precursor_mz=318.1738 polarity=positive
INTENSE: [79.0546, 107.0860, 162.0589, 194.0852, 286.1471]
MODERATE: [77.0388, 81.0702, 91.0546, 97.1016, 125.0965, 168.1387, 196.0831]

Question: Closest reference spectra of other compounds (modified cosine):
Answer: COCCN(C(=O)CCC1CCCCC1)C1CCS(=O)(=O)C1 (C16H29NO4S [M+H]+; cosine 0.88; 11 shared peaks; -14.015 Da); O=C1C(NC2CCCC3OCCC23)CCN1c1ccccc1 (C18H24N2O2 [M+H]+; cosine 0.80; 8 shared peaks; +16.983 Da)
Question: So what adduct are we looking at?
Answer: [M+H]+
Question: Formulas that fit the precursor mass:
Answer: C15H27NO4S (+1.4 ppm), C11H26F2N3O3P (-4.6 ppm), C12H25F2NO6 (+4.8 ppm), C13H26F3NO2S (+9.1 ppm); 22 CHNOPSFCl formulas within 10 ppm
Question: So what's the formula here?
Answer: C15H27NO4S
Question: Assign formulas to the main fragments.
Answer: 286.1471 C14H24NO3S+, 194.0852 C7H16NO3S+, 162.0589 C6H12NO2S+, 107.0860 C8H11+, 79.0546 C6H7+
Question: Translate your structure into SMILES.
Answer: COCCN(C(=O)CCC1CCCC1)C1CCS(=O)(=O)C1
Question: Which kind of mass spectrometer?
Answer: Bruker timsTOF Pro 2
Question: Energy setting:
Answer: stepped 20/40/60 eV
Question: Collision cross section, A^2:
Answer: 178.5
